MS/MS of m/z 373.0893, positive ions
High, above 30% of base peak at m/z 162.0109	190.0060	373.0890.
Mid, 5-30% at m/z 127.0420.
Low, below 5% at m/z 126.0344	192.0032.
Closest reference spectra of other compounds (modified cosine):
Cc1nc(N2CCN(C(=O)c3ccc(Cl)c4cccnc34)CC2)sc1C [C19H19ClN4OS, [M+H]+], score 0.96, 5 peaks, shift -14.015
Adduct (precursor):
[M+H]+
Which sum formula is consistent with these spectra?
C18H17ClN4OS
Which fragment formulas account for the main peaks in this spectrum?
190.0060 C10H5ClNO+, 162.0109 C9H5ClN+, 127.0420 C9H5N+
Putative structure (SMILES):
Cc1csc(N2CCN(C(=O)c3ccc(Cl)c4cccnc34)CC2)n1
Which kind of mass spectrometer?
Bruker timsTOF Pro 2
Energy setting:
20/40/60 eV combined
CCS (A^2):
178.3
